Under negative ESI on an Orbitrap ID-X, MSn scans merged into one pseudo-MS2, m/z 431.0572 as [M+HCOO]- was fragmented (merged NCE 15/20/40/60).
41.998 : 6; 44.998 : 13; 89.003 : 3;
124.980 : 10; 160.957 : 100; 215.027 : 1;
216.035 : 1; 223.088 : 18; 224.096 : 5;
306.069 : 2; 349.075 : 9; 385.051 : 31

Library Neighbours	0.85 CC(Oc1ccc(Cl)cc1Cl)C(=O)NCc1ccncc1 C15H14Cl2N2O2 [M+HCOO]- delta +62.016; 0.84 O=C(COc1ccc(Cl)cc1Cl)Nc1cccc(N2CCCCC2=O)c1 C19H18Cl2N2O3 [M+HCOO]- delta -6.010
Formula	C20H16Cl2N2O2
Smiles	O=C(NCc1ccccn1)c1ccc(COc2cc(Cl)ccc2Cl)cc1
